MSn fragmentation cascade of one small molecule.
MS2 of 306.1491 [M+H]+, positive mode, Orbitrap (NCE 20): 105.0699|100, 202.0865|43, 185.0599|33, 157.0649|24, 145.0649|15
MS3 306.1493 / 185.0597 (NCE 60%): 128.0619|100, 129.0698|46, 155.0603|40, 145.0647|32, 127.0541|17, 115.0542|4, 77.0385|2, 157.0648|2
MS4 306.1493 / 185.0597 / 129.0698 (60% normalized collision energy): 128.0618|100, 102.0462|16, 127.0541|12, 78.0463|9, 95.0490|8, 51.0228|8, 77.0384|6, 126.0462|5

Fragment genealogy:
C20H20NO2+, minus C8H11N gives C12H9O2+, minus C2O2 gives C10H9+
Molecular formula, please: C20H19NO2
Propose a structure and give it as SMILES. c1ccc2cccc(OCC(=O)NC(C)c3ccccc3)c2c1
Identify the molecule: 2-(1-naphthyloxy)-N-(1-phenylethyl)acetamide
